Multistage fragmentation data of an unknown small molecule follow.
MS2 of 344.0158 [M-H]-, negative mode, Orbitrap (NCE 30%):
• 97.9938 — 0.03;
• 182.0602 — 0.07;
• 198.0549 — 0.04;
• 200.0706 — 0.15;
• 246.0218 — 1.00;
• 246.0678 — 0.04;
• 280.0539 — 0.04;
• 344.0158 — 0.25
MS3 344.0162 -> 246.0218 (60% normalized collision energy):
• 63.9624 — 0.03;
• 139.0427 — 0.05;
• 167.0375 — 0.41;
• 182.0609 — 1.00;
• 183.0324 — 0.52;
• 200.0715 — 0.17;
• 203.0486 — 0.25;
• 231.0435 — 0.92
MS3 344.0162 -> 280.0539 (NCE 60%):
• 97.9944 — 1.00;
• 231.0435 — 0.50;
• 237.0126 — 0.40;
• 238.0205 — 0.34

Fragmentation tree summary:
C15H10N3O3S2- -(C3H2N2S)-> C12H8NO3S-
From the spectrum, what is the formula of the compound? C15H11N3O3S2. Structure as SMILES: CN1C(=O)c2cccc3c(S(=O)(=O)Nc4nccs4)ccc1c23.
